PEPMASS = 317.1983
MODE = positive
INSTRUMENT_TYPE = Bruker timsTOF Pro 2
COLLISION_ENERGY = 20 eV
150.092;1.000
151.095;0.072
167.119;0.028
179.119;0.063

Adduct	[M+H]+
Formula	C17H24N4O2
Fragments	179.119 C10H15N2O+, 150.092 C9H12NO+
Smiles	CCn1c(C)cc(C(=O)NCC2CCOC2c2cn[nH]c2)c1C
